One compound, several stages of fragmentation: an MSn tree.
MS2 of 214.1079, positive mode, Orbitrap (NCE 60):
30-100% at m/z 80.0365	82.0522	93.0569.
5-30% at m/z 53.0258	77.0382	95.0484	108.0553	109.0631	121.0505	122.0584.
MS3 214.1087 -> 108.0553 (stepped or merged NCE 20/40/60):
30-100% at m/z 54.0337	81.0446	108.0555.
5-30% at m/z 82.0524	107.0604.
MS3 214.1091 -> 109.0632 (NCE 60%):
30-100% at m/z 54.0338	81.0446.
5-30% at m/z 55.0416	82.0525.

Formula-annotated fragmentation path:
C11H12N5+ -(C6H6N2)-> C5H6N3+
C11H12N5+ -(C6H5N2)-> C5H7N3+
{"adduct": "[M+H]+", "formula": "C11H11N5", "name": "phenazopyridine", "smiles": "Nc1ccc(N=Nc2ccccc2)c(N)n1"}
